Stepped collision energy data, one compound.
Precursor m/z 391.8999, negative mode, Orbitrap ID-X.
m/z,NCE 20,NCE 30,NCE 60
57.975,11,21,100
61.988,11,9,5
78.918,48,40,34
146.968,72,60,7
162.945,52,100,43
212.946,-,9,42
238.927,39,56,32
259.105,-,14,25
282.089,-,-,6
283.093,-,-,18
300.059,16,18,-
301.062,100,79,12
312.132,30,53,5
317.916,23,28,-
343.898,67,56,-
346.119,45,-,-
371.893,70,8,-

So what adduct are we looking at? [M-H]-. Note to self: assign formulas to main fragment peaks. 371.893 C11H7BrN3OS3-, 343.898 C10H7BrN3S3-, 317.916 C9H6BrFN3S2-, 162.945 C3H3N2S3-, 78.918 Br-, 57.975 CNS-. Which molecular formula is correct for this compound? C11H9BrFN3OS3. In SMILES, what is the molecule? CSc1nsc(SCC(=O)Nc2ccc(Br)cc2F)n1.
